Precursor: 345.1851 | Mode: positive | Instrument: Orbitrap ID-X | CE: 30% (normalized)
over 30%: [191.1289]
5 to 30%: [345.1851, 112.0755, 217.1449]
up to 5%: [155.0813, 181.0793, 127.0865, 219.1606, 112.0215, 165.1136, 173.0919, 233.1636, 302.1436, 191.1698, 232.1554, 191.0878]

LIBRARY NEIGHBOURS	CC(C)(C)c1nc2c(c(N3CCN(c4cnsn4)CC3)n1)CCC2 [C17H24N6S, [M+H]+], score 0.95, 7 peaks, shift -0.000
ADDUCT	[M+H]+
NEUTRAL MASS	344.1783
FORMULA	C17H24N6S
FRAGMENTS	217.1449 C12H17N4+; 191.1289 C10H15N4+
RDBE	9
SMILES	Cc1nc(CN2CCN(c3nccc(N4CCCC4)n3)CC2)cs1
